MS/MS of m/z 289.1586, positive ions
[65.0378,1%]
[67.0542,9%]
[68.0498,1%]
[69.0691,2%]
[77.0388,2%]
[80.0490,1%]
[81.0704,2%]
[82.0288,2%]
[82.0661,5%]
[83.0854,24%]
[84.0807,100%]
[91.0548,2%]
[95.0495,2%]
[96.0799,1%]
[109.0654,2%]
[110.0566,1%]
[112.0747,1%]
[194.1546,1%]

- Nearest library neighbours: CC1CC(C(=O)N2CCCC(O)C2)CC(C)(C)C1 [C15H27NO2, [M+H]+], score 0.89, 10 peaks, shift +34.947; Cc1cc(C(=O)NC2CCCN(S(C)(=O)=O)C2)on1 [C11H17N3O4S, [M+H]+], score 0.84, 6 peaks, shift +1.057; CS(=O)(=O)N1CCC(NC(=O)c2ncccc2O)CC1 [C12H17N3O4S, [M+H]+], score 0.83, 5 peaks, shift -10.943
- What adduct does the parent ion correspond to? [M+H]+
- Which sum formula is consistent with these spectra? C13H24N2O3S
- Calculated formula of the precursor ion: C13H25N2O3S+
- Identify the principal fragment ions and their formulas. 84.0807 C5H10N+; 83.0854 C6H11+; 82.0661 C5H8N+; 67.0542 C5H7+
- Are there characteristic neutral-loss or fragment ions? 84.0807 = tetrahydropyridinium (piperidine type)
- Output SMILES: CC(C)(CC(=O)N1CCCC(S(N)(=O)=O)C1)C1CC1
- Instrument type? Bruker timsTOF Pro 2
- Which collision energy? 60 eV
- CCS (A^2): 161.4
